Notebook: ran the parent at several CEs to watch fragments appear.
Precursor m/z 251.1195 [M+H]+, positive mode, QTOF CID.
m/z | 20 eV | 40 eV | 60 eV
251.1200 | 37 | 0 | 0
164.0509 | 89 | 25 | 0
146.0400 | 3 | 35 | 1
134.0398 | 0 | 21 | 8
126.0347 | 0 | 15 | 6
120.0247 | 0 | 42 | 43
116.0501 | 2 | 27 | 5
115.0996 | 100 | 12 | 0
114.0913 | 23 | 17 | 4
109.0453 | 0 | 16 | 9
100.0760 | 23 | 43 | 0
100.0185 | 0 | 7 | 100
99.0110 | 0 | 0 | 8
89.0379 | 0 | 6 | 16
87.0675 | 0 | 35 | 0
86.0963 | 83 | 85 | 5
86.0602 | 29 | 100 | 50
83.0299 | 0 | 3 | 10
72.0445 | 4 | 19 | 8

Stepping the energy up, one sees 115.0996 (C6H13NO+) lose its lead to 100.0185 (C7H2N+).
Product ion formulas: 164.0509 C9H7FNO+; 146.0400 C9H5FN+; 134.0398 C8H5FN+; 120.0247 C7H3FN+; 115.0996 C6H13NO+; 114.0913 C6H12NO+; 109.0453 C7H6F+; 100.0760 C5H10NO+. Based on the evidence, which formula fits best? C13H15FN2O2. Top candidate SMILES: CCCNC(=O)C(C)Oc1ccc(C#N)c(F)c1. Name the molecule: 2-(4-cyano-3-fluorophenoxy)-N-propylpropanamide.
